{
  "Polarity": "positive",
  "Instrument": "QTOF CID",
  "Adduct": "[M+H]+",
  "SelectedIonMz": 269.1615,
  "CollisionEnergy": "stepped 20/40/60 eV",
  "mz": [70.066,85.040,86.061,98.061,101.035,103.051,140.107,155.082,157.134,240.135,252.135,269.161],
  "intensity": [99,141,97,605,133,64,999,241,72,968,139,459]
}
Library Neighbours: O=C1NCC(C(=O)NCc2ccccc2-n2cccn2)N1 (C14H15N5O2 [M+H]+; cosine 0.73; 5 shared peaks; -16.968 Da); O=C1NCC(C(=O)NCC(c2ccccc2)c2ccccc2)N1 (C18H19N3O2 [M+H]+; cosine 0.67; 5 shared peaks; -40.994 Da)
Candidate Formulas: C12H20N4O3 (+2.5 ppm), C7H21ClN8O (+5.7 ppm), C12H20F4N2 (-7.6 ppm); 10 CHNOPSFCl formulas within 10 ppm
Formula: C12H20N4O3
Smiles: CC(CNC(=O)C1CNC(=O)N1)CN1CCCC1=O
